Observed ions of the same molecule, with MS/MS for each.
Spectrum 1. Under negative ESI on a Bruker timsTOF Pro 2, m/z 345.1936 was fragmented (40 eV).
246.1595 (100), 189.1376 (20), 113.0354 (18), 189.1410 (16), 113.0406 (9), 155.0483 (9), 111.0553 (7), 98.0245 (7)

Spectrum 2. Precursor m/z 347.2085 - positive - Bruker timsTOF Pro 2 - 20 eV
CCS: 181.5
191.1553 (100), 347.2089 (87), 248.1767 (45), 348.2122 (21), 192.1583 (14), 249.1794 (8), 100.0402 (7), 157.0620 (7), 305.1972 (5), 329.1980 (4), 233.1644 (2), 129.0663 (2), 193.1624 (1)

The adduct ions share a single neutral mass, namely 346.2009 from 345.1936 as [M-H]-; 346.2012 from 347.2085 as [M+H]+.
Formula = C18H26N4O3
Fragments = from the [M-H]- precursor, 189.1410 C12H17N2-; 113.0406 C9H5-; 113.0354 C4H5N2O2-; 111.0553 C5H7N2O-; 98.0245 C4H4NO2-
Smiles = CC(=O)NCC(=O)NCC(=O)Nc1cccc(N2CCCCCC2)c1
